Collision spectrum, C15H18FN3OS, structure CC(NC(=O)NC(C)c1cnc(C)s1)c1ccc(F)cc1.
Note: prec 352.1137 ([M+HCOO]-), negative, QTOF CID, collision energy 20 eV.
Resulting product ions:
strong (>30%): 306.1088 [C15H17FN3OS-]
medium (5-30%): 141.0486 [C6H9N2S-] 207.0938 [C11H12FN2O-]
weak (<5%): 164.0523 [C9H7FNO-]
Ion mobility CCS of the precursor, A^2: 184.9
